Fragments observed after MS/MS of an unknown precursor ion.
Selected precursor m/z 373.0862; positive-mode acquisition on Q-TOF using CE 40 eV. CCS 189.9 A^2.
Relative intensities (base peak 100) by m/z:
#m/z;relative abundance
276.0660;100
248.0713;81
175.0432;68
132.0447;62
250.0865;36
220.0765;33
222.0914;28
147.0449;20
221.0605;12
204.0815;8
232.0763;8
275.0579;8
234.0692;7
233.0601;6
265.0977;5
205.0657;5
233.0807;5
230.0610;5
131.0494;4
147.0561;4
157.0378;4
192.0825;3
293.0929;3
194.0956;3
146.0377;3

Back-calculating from [M+H]+, 373.0862 - 1.0073 yields a neutral mass of 372.0789 Da.
Taking C18H16N2O5S from the 159 candidates at 10 ppm (+2.5 ppm error, RDBE 12).
Peak-by-peak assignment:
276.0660 C17H10NO3+, loss of CH7NO2S
250.0865 C16H12NO2+, loss of C2H5NO3S
248.0713 C16H10NO2+, loss of C2H7NO3S
222.0914 C15H12NO+, loss of C3H5NO4S
221.0605 C15H9O2+, loss of C3H8N2O3S
220.0765 C15H10NO+, loss of C3H7NO4S
204.0815 C15H10N+, loss of C3H7NO5S
147.0449 C9H7O2+, loss of C9H10N2O3S
132.0447 C8H6NO+, loss of C10H11NO4S
Fragment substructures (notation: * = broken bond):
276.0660 *Cc1c(C(=O)Nc2cccc(C(*)=O)c2)oc2ccccc12
250.0865 *Cc1c(C(=O)Nc2cccc(*)c2)oc2ccccc12
248.0713 *Cc1c(C(=O)Nc2cccc(*)c2)oc2ccccc12
147.0449 *C(=O)c1oc2ccccc2c1*
Record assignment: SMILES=CS(=O)(=O)Cc1c(C(=O)Nc2cccc(C(N)=O)c2)oc2ccccc12; formula=C18H16N2O5S
